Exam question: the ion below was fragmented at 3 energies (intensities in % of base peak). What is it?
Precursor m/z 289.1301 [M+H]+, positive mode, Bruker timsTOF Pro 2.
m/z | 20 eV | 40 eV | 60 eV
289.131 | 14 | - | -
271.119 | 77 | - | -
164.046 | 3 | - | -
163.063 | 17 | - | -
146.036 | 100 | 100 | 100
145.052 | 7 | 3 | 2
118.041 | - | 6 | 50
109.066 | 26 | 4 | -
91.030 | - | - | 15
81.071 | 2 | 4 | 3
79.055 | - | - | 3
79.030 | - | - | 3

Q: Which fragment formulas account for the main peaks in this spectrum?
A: 271.119 C14H15N4O2+; 163.063 C7H7N4O+; 146.036 C7H4N3O+; 118.041 C6H4N3+; 109.066 C7H9O+
Q: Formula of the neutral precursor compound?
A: C14H16N4O3
Q: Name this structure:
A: rac-(1R,2S)-2-{pyrazolo[1,5-a]pyrimidine-3-amido}cyclohexane-1-carboxylic acid
Q: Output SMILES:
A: C1CCCC(NC(=O)c2cnn3cccnc23)C1C(=O)O
